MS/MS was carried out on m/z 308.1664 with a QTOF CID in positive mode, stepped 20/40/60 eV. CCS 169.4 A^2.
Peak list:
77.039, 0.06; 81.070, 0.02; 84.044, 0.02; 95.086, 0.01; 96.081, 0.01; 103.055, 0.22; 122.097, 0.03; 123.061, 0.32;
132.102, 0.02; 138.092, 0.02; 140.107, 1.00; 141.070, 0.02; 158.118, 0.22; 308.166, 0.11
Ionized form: [M+H]+
Formula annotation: C17H22FNO3
Functional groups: carboxylic acid; amide; benzene ring; piperidine; aryl fluoride
Molecular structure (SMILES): CC(C(=O)N1CCCCC1CCC(=O)O)c1cccc(F)c1
